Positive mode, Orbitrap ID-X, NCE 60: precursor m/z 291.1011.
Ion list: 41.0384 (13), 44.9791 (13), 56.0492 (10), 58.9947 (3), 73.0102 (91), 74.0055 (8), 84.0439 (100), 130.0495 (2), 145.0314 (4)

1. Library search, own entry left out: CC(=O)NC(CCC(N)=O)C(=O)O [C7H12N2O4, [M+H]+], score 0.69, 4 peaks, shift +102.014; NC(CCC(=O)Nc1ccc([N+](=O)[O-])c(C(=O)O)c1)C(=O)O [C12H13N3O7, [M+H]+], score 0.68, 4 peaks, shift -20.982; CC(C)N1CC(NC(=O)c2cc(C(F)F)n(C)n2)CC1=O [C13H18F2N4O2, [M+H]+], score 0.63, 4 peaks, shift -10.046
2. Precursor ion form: [M+H]+
3. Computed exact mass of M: 290.0936
4. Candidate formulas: C11H18N2O5S (+0.6 ppm), C17H16F2S (-0.9 ppm), C11H16ClFN4O2 (-2.6 ppm), C12H11FN6O2 (+3.7 ppm), C12H14N6OS (-4.0 ppm); 23 CHNOPSFCl formulas within 5 ppm
5. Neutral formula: C11H18N2O5S
6. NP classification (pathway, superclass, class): Amino acids and Peptides / Small peptides
7. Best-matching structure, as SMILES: C=CCSCC(NC(=O)CCC(N)C(=O)O)C(=O)O
8. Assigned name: gamma-Glutamyl-S-allylcysteine
9. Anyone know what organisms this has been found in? Allium sativum
